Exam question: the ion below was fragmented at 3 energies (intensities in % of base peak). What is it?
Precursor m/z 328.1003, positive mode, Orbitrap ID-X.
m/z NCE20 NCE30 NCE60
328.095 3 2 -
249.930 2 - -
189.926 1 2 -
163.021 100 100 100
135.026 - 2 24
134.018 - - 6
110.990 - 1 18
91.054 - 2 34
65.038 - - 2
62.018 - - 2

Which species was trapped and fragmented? [M+H]+
Elemental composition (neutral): C18H17NO3S
Structure, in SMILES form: Cc1ccccc1OCC(=O)NCc1ccc(-c2cccs2)o1
